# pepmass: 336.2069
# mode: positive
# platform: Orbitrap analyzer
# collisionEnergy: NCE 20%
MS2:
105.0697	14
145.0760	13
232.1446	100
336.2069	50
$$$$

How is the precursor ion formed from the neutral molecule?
[M+H]+
Molecular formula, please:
C21H25N3O
For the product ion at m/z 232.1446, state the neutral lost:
C8H8
What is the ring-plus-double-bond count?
11
Propose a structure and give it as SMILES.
CC(C)C(=O)NCCc1nc2ccccc2n1C(C)c1ccccc1
